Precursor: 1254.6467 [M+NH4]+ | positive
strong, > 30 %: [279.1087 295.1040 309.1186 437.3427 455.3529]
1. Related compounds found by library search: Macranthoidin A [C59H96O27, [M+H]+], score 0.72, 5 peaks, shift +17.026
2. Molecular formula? C59H96O27
3. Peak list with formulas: 309.1186 C12H21O9+; 279.1087 C11H19O8+
4. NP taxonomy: Terpenoids > Triterpenoids
5. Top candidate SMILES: CC1OC(OC2C(CO)OC(OCC3OC(OC(=O)C45CCC(C)(C)CC4C4=CCC6C7(C)CCC(OC8OCC(O)C(OC9OC(CO)C(O)C(O)C9O)C8O)C(C)(CO)C7CCC6(C)C4(C)CC5)C(O)C(O)C3O)C(O)C2O)C(O)C(O)C1O
6. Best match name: leiyemudanoside B
7. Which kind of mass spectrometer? Orbitrap ID-X
8. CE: NCE 15%
